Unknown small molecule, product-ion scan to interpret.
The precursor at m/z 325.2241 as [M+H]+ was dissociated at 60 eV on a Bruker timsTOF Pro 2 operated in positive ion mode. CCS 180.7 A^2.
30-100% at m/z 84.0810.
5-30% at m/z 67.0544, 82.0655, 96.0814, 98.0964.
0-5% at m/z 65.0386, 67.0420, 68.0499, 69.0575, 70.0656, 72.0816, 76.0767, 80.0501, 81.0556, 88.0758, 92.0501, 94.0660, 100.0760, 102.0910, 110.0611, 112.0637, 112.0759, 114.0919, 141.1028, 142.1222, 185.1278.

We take [M+H]+, so the intact neutral weighs 325.2241 - 1.0073 = 324.2168 Da.
16 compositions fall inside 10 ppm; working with C16H28N4O3 (+2.1 ppm; RDBE 5).
With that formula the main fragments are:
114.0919 C6H12NO+, loss of C10H17N3O2
98.0964 C6H12N+, loss of C10H17N3O3
96.0814 C6H10N+, loss of C10H19N3O3
92.0501 C6H6N+, loss of C10H23N3O3
84.0810 C5H10N+, loss of C11H19N3O3
82.0655 C5H8N+, loss of C11H21N3O3
70.0656 C4H8N+, loss of C12H21N3O3; pyrrolinium (proline/pyrrolidine immonium)
67.0544 C5H7+, loss of C11H22N4O3
67.0420 C4H5N+, loss of C12H24N3O3
Substructure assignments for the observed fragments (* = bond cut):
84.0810 *C1CCN(*)C1C
82.0655 *C1CCN(*)C1C
Pretty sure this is Cc1noc(C(C)C)c1NC(=O)N1CCC(N(C)CCO)C1C - formula checks out as C16H28N4O3.
Closely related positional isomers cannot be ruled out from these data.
